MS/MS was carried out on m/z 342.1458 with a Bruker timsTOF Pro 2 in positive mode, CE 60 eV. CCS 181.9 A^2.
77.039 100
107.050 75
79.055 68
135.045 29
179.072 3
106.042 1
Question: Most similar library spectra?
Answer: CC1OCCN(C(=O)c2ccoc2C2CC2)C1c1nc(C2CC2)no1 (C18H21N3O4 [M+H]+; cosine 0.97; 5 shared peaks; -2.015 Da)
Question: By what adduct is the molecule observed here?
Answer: [M+H]+
Question: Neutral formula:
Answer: C18H19N3O4
Question: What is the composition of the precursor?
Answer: C18H20N3O4+
Question: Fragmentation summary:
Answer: 107.050 C7H7O+; 79.055 C6H7+; 77.039 C6H5+
Question: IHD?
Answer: 11
Question: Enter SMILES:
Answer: Cc1occc1-c1cc(NC(=O)c2ccoc2C2CC2)n(CCO)n1
